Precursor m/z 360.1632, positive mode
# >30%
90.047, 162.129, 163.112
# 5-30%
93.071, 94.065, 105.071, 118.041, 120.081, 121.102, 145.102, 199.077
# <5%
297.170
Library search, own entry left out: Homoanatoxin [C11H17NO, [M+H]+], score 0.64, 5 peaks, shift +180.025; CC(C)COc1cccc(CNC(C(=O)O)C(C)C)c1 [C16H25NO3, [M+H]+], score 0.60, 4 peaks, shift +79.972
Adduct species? [M+H]+
Formula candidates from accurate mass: C20H25NO3S (+1.1 ppm), C13H25F3N3O3P (-7.3 ppm), C10H20F3N7O4 (+8.5 ppm), C12H26FN3O6S (+9.2 ppm); 62 CHNOPSFCl formulas within 10 ppm
Best-fit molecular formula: C20H25NO3S
Which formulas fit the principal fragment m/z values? 163.112 C11H15O+; 162.129 C11H16N+; 145.102 C11H13+; 121.102 C9H13+; 118.041 C8H6O+; 105.071 C8H9+; 93.071 C7H9+; 90.047 C7H6+
Structure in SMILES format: O=S(C)Cc1cccc(C(=O)NC2CC(C)(C)Cc3oc(C)cc32)c1
Instrument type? Bruker timsTOF Pro 2
Collision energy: 20/40/60 eV combined
Collision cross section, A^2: 203.5
